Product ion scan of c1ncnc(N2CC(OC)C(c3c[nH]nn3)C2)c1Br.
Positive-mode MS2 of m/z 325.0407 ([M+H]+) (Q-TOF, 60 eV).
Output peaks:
Mz 80.038 Int 16.2 C4H4N2+
Mz 92.050 Int 21.9
Mz 104.050 Int 11.4
Mz 109.040 Int 17.7 C5H5N2O+
Mz 119.048 Int 12.1
Mz 129.930 Int 11.2
Mz 131.945 Int 91.2
Mz 136.051 Int 100.0 C6H6N3O+
Mz 146.956 Int 37.8
Mz 157.948 Int 30.5 C4H3BrN2+
Mz 158.071 Int 13.5 C9H8N3+
Mz 158.956 Int 38.6 C4H4BrN2+
Mz 173.967 Int 50.8 C4H5BrN3+
Mz 185.967 Int 68.8 C5H5BrN3+
Mz 187.959 Int 12.8
Mz 197.967 Int 67.3 C6H5BrN3+
CCS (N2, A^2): 163.8
